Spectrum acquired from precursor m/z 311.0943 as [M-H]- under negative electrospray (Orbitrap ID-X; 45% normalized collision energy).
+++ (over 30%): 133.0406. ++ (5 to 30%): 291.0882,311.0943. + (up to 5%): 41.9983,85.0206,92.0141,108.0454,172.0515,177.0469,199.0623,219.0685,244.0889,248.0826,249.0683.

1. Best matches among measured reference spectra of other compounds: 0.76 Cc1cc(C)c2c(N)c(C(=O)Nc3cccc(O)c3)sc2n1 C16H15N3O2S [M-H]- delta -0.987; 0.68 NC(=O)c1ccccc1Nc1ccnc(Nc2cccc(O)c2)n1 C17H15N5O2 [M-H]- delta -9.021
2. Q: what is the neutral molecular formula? C16H13FN4O2
3. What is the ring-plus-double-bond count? 12
4. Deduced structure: Oc1cccc(Nc2ncc(F)c(Nc3cccc(O)c3)n2)c1
